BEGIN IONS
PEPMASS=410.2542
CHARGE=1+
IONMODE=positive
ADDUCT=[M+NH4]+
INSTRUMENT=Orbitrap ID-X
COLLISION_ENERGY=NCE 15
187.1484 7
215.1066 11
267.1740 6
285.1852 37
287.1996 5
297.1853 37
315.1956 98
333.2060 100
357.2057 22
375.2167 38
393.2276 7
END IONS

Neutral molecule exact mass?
392.2199
Can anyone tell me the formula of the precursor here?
C22H36NO6+
Q: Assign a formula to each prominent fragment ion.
375.2167 C22H31O5+; 333.2060 C20H29O4+; 315.1956 C20H27O3+
Formula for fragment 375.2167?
C22H31O5+
Product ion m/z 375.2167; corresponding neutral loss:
H5NO
Based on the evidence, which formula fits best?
C22H32O6
Degrees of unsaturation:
7
Which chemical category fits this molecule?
Prenol lipids / Diterpenoids
How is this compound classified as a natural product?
Terpenoids; Diterpenoids
functional_groups:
carboxylic acid, ester, aldehyde, alcohol
Propose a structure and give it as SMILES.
CC(=O)OCC(=CC(=O)O)CCC1C(C=O)=CC(O)C2C(C)(C)CCCC12C
